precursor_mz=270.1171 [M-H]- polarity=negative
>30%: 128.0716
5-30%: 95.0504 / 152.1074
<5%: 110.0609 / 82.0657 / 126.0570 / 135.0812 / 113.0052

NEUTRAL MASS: 271.1242
FORMULA: C13H21NO3S
FRAGMENTS: 152.1074 C9H14NO-; 128.0716 C6H10NO2-; 95.0504 C6H7O-
GROUPS: carboxylic acid, amide, thioether, piperidine
SMILES: O=C(O)C1CCCCN1C(=O)CC1CCSCC1
INSTRUMENT: Bruker timsTOF Pro 2
COLLISION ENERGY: 60 eV
CCS: 165.7
